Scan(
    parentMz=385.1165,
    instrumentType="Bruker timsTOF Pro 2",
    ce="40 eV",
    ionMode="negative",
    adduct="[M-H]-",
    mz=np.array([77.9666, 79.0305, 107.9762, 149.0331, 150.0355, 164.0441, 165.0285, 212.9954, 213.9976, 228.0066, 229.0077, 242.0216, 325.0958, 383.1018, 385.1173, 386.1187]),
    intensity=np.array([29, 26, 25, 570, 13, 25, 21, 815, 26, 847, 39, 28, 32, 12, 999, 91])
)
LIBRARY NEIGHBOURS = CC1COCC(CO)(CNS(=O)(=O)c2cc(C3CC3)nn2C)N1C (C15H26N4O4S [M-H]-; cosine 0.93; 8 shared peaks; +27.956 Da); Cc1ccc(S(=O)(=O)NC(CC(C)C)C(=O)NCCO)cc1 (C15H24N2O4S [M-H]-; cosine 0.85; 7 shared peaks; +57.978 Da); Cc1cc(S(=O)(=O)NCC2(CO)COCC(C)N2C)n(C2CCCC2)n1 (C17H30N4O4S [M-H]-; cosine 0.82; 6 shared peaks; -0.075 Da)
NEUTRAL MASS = 386.1236
FORMULA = C13H21F3N4O4S
PRECURSOR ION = C13H20F3N4O4S-
FRAGMENTS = 228.0066 C5H5F3N3O2S-, 212.9954 C5H4F3N2O2S-, 149.0331 C5H4F3N2-
RDBE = 4
SMILES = CC1COCC(CO)(CNS(=O)(=O)c2cc(C(F)(F)F)nn2C)N1C
